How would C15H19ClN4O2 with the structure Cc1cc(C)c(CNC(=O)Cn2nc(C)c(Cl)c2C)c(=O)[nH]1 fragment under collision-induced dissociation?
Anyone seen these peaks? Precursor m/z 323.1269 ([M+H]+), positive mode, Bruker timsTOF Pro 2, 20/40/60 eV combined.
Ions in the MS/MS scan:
over 30%: 136.076 [C8H10NO+]. 5 to 30%: 93.057 [C6H7N+]	108.081 [C7H10N+]. up to 5%: 124.076 [C7H10NO+]	143.038 [C6H8ClN2+]	188.059 [C7H11ClN3O+]	323.127 [C15H20ClN4O2+].
